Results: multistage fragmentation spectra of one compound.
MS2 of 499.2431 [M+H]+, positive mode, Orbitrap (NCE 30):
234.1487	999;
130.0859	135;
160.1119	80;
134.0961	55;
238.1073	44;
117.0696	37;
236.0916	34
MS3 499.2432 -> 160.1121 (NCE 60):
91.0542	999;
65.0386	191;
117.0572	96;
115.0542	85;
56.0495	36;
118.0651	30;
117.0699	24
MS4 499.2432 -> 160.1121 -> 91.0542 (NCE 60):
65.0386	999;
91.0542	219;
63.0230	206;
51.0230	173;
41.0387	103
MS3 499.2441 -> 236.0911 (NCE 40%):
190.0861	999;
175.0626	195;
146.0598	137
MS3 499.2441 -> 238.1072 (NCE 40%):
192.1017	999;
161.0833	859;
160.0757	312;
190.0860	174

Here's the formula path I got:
C27H35N2O7+ -(C16H21NO7)-> C11H14N+ -(C4H7N)-> C7H7+
C27H35N2O7+ -(C15H21NO3)-> C12H14NO4+
C27H35N2O7+ -(C15H19NO3)-> C12H16NO4+
FORMULA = C27H34N2O7
CLASS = Amino acids, peptides, and analogues
NAME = Moexipril
SMILES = CCOC(=O)C(CCc1ccccc1)NC(C)C(=O)N1Cc2cc(OC)c(OC)cc2CC1C(=O)O
